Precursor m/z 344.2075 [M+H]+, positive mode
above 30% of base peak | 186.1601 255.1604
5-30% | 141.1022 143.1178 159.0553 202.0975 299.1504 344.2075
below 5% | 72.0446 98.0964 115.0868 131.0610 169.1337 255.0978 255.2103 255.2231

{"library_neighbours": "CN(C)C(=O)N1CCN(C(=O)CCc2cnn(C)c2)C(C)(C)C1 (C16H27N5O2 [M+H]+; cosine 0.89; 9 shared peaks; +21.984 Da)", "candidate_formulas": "C13H26ClN9 (+0.7 ppm), C18H25N5O2 (-1.8 ppm), C17H29NO6 (+2.1 ppm); 15 CHNOPSFCl formulas within 5 ppm", "formula": "C18H25N5O2", "fragments": "299.1504 C16H19N4O2+; 255.1604 C15H19N4+; 202.0975 C11H12N3O+; 186.1601 C9H20N3O+; 169.1337 C9H17N2O+; 159.0553 C9H7N2O+; 143.1178 C7H15N2O+; 141.1022 C7H13N2O+", "smiles": "O=C(N(C)C)N1CCN(C(=O)Cc2[nH]nc3ccccc23)C(C)(C)C1", "instrument": "Orbitrap ID-X", "collision_energy": "NCE 20%"}
